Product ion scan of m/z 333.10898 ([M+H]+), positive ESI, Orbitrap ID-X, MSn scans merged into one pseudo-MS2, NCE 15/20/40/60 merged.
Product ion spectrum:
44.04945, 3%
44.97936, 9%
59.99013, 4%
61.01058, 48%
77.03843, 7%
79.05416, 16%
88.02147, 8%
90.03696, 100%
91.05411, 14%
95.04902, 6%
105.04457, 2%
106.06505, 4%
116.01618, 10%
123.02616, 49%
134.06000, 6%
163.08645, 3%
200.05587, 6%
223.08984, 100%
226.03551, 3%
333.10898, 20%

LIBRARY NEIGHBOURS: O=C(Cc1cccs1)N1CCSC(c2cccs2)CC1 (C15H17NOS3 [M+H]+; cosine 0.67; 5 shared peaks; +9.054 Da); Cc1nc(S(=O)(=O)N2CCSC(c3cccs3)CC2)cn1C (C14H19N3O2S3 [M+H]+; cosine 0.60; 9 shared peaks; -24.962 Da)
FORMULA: C17H20N2OS2
FRAGMENTS: 223.08984 C11H15N2OS+, 123.02616 C7H7S+, 90.03696 C3H8NS+, 79.05416 C6H7+, 61.01058 C2H5S+
SMILES: Cc1ccccc1NC(=O)N1CCSC(c2cccs2)CC1
